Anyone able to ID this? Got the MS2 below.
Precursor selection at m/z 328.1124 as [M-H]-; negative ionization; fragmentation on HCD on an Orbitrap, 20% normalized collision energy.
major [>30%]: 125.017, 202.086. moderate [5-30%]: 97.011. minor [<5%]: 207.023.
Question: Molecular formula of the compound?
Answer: C17H19N3O2S
Question: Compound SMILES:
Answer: Cc1ccc(NC(=O)CCC(=O)NN=Cc2cccs2)cc1C
